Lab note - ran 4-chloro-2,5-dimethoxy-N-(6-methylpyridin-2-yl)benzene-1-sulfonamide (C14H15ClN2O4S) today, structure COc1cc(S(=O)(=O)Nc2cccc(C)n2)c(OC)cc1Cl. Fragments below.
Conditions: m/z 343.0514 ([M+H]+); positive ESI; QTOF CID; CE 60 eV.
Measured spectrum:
strong (>30%): 77.039 80.049 81.057 108.069 125.987
medium (5-30%): 75.023 78.046 108.057 111.000 140.974 157.005
